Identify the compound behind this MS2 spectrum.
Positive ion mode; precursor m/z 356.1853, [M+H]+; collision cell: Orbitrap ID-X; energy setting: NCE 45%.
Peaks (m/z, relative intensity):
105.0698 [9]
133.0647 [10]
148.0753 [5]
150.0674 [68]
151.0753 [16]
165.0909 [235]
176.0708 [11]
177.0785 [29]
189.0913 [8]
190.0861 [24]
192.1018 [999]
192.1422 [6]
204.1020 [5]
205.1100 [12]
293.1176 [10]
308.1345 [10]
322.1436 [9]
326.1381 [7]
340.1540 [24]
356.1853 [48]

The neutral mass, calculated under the [M+H]+ assumption, is 356.1853 - 1.0073 = 355.1780 Da.
A 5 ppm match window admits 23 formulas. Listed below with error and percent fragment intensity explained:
C21H25NO4 -0.9 ppm, 98%
C16H26ClN5O2 +1.5 ppm, 98%
C14H25N7O2S -2.9 ppm, 98%
Tie-break: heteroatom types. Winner C21H25NO4 (-0.9 ppm, RDBE 10); runner-up C16H26ClN5O2 needs more element kinds.
Candidate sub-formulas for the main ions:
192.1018 C11H14NO2+, loss of C10H12O2
165.0909 C10H13O2+, loss of C11H13NO2
150.0674 C9H10O2+, loss of C12H16NO2
Assigned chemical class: Alkaloids and derivatives / Protoberberine alkaloids and derivatives
Taxonomic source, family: Papaveraceae
The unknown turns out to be D-Tetrahydropalmatine; its formula is C21H25NO4 and its SMILES is COc1cc2c(cc1OC)C1Cc3ccc(OC)c(OC)c3CN1CC2.
